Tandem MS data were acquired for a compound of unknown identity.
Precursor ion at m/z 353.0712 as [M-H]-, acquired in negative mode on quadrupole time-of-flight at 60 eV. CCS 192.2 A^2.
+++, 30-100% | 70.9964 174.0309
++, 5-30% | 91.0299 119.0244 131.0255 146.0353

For [M-H]- the neutral molecule weighs 353.0712 + 1.0073 = 354.0785.
Formula: C17H14N4O3S, -0.5 ppm, RDBE 13 (one of 125 candidates at 10 ppm).
So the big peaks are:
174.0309 C8H4N3O2-, loss of C9H9NOS
146.0353 C7H4N3O-, loss of C10H9NO2S
131.0255 C7H3N2O-, loss of C10H10N2O2S
Cleaved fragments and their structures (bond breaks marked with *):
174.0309 *C(=O)Nc1ccc2[nH]c(=O)[nH]c2c1
146.0353 *Nc1ccc2[nH]c(=O)[nH]c2c1
131.0255 *c1ccc2[nH]c(=O)[nH]c2c1
Hit: 4-methyl-2-(5-methylfuran-2-yl)-N-(2-oxo-2,3-dihydro-1H-1,3-benzodiazol-5-yl)-1,3-thiazole-5-carboxamide, C17H14N4O3S, C(=O)(Nc1ccc2[nH]c(=O)[nH]c2c1)c1sc(-c2ccc(C)o2)nc1C
